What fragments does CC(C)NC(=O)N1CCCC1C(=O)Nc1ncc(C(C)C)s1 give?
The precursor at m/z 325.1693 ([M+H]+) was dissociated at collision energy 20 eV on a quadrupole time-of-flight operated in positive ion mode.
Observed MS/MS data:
- Dominant (>30%): 240.1172
- Intermediate (5-30%): 70.0652	143.0643	155.1186	183.1135	242.1149	266.0960	325.1693
- Minor (<5%): 154.0874	159.1175
